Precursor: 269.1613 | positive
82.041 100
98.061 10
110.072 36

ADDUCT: [M+H]+
FORMULA: C12H20N4O3
PRECURSOR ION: C12H21N4O3+
SMILES: CCn1ncc(CN2CCCC2(COC)C(=O)O)n1
INSTRUMENT: Bruker timsTOF Pro 2
COLLISION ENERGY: 60 eV
CCS: 159.5
